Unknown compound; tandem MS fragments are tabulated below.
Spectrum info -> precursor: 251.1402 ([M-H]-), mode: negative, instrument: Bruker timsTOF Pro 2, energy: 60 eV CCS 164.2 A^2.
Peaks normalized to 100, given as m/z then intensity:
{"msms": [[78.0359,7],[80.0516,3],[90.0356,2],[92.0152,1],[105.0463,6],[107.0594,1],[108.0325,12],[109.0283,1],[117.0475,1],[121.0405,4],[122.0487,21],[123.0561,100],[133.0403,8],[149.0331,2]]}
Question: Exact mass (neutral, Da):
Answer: 252.1474
Question: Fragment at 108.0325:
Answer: C5H4N2O-
Question: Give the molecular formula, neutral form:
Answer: C13H20N2O3
Question: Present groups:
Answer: amide, phenol, methoxy, pyridine
Question: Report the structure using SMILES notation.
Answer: CCC(C)C(OC)C(=O)Nc1ccc(C)nc1O
